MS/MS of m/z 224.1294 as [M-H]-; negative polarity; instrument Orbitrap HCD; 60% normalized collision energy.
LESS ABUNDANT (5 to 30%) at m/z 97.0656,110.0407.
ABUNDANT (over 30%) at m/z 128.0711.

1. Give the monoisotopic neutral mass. 225.1365
2. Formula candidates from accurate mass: C12H19NO3 (+0.8 ppm), C10H21F2NS (+1.8 ppm), C9H20FNO4 (-4.3 ppm), C7H20ClN5O (+4.6 ppm)
3. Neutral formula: C12H19NO3
4. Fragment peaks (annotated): 128.0711 C6H10NO2-; 97.0656 C6H9O-
5. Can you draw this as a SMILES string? O=C(O)C1CCCCN1C(=O)C1CCCC1
